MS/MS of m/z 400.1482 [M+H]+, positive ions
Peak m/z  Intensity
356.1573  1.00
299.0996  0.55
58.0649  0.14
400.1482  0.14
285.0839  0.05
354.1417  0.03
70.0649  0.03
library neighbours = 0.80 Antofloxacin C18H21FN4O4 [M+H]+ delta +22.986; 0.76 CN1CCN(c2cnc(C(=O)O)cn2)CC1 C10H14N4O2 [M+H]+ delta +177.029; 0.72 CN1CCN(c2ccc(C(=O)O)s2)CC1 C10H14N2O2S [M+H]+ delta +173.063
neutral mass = 399.1394
formula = C21H19F2N3O3
precursor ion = C21H20F2N3O3+
fragments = 356.1573 C20H20F2N3O+; 299.0996 C17H13F2N2O+; 58.0649 C3H8N+
class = Quinolines and derivatives / Phenylquinolines
groups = carboxylic acid, tertiary amine, aniline nitrogen, benzene ring, pyridine, piperazine, aryl fluoride
smiles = CN1CCN(c2cc3c(cc2F)c(=O)c(C(=O)O)cn3-c2ccc(F)cc2)CC1
name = Difloxacin
instrument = Orbitrap ID-X
collision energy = NCE 30%
